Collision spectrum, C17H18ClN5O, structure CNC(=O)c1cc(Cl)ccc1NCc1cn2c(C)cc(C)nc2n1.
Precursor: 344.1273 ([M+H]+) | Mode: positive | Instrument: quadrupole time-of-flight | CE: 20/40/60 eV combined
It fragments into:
```
160.087 <1.000> C9H10N3+;
344.128 <0.226> C17H19ClN5O+;
134.072 <0.203> C7H8N3+;
107.061 <0.100>;
313.086 <0.084> C16H14ClN4O+;
287.100 <0.037>;
285.091 <0.023> C15H14ClN4+;
148.087 <0.020> C8H10N3+
```
Collision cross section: 180.6
